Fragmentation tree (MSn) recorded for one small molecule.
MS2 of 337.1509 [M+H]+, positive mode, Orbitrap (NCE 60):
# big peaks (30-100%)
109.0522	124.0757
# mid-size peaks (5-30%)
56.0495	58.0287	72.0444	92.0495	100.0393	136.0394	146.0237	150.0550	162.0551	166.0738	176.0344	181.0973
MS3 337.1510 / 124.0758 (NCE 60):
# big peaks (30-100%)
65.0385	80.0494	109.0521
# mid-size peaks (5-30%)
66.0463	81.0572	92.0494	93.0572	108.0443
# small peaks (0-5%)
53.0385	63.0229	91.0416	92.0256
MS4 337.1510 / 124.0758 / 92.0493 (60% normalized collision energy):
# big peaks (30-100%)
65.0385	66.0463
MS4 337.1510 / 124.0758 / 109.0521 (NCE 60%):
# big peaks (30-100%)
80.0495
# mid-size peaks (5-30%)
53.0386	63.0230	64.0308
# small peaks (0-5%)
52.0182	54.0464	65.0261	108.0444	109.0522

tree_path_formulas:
C15H21N4O5+, minus C8H11N3O4 gives C7H10NO+, minus CH4O gives C6H6N+
C15H21N4O5+, minus C8H11N3O4 gives C7H10NO+, minus CH3 gives C6H7NO+
{"formula": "C15H20N4O5", "smiles": "CNC(=O)c1ccc(OC)c(NC(=O)CNC(=O)CNC(C)=O)c1"}
